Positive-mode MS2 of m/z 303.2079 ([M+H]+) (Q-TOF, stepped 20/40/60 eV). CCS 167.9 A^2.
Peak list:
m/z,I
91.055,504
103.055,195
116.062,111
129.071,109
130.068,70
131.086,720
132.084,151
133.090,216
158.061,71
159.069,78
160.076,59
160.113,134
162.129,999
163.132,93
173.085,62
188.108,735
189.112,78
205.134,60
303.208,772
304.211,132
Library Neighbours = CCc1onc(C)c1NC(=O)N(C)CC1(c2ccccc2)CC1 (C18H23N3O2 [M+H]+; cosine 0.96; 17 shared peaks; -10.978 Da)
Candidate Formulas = C17H31ClO2 (-2.1 ppm), C18H26N2O2 (+4.0 ppm), C13H27ClN6 (+6.8 ppm); 13 CHNOPSFCl formulas within 10 ppm
Formula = C18H26N2O2
Fragments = 188.108 C12H14NO+; 162.129 C11H16N+; 160.113 C11H14N+; 133.090 C9H11N+; 131.086 C10H11+; 116.062 C9H8+; 103.055 C8H7+; 91.055 C7H7+
Smiles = CN(CC1(c2ccccc2)CC1)C(=O)NC1CCCOCC1
